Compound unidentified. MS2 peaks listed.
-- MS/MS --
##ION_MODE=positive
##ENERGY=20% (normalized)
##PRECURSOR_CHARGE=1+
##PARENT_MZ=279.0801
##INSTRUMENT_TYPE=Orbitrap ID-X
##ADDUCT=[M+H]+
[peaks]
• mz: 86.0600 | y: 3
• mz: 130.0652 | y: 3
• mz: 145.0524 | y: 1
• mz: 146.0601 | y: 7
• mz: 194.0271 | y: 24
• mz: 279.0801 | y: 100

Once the [M+H]+ adduct is accounted for, M = 279.0801 - 1.0073 = 278.0728 Da.
22 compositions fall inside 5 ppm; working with C13H14N2O3S (+1.1 ppm; RDBE 8).
Proposed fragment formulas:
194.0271 C9H8NO2S+, loss of C4H7NO
130.0652 C9H8N+, loss of C4H7NO3S
Here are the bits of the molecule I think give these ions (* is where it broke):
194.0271 *S(=O)(=O)c1cccc2cnccc12
130.0652 *c1cccc2cnccc12
Identified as O=S(=O)(c1cccc2cnccc12)N1CCOCC1 (molecular formula C13H14N2O3S).
